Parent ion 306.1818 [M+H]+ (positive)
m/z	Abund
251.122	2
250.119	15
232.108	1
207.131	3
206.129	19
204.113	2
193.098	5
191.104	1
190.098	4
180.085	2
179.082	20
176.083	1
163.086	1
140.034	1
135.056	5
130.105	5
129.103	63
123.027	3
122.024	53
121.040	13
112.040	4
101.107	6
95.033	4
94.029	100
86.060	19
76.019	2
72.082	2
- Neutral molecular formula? C16H23N3O3
- Peak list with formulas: 250.119 C12H16N3O3+, 206.129 C11H16N3O+, 179.082 C9H11N2O2+, 129.103 C6H13N2O+, 122.024 C6H4NO2+, 121.040 C6H5N2O+, 94.029 C5H4NO+, 86.060 C4H8NO+
- SMILES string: CC1CN(C)C(=O)CN1C(=O)c1ccc(OC(C)(C)C)cn1
- Which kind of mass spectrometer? Bruker timsTOF Pro 2
- Collision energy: 40 eV
- CCS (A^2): 175.8
